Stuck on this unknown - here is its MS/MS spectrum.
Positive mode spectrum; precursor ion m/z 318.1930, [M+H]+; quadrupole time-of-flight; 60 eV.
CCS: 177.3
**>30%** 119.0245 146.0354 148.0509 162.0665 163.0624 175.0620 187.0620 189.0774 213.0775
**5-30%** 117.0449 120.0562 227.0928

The [M+H]+ assignment implies a neutral mass of 318.1930 - 1.0073 = 317.1857 Da.
Neutral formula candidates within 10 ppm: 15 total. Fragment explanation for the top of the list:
C16H23N5O2 +1.7 ppm, 91%
C11H24ClN9 +4.4 ppm, 69%
C14H22F3N5 +9.4 ppm, 75%
In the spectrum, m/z 163.0624 is attributed to C7H7N4O+ from C16H23N5O2, which C14H22F3N5 cannot reproduce.
Fragment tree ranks C16H23N5O2 first (+1.7 ppm, RDBE 8).
Key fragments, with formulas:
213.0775 C11H9N4O+, loss of C5H15NO
189.0774 C9H9N4O+, loss of C7H15NO
187.0620 C9H7N4O+, loss of C7H17NO
175.0620 C8H7N4O+, loss of C8H17NO
163.0624 C7H7N4O+, loss of C9H17NO
148.0509 C7H6N3O+, loss of C9H18N2O
146.0354 C7H4N3O+, loss of C9H20N2O
Cleavage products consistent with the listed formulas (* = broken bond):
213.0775 *C(CC)CN(*)c1nccc2c(=O)[nH]cnc12
163.0624 *N(*)c1nccc2c(=O)[nH]cnc12
148.0509 *c1nccc2c(=O)[nH]cnc12
146.0354 *c1nccc2c(=O)[nH]cnc12
Our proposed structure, CCC1CN(c2nccc3c(=O)[nH]cnc23)CCN1CCOC, matches the formula C16H23N5O2.
